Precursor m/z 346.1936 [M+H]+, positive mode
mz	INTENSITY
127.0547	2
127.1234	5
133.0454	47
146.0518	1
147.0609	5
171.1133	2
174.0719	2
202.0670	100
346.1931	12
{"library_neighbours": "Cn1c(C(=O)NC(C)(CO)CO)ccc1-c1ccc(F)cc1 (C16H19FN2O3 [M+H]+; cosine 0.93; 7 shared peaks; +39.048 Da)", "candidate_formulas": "C13H30Cl2FN5 (+0.3 ppm), C19H24FN3O2 (+3.1 ppm), C13H26F3N3O4 (-3.5 ppm), C16H28FN3O2S (-6.7 ppm), C14H27N5O3S (+8.3 ppm); 39 CHNOPSFCl formulas within 10 ppm", "formula": "C19H24FN3O2", "fragments": "202.0670 C12H9FNO+, 127.1234 C7H15N2+", "smiles": "CC(O)CN1CCN(C(=O)c2ccc(-c3ccc(F)cc3)n2C)CC1", "instrument": "Bruker timsTOF Pro 2", "collision_energy": "stepped 20/40/60 eV", "ccs": "192.2"}
